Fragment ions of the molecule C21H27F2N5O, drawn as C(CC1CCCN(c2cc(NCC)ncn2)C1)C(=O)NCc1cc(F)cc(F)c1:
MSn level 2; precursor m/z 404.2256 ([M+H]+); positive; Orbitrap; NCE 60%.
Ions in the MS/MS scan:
strong at m/z 127.0350 [C7H5F2+] 217.1449 [C12H17N4+].
medium at m/z 55.0539 [C4H7+] 57.0444 95.0600 95.0851 [C7H11+] 139.0976 [C6H11N4+] 151.0976 [C7H11N4+] 173.1072 [C11H13N2+] 177.1135 [C9H13N4+] 205.1447 [C11H17N4+] 261.1710 [C14H21N4O+].
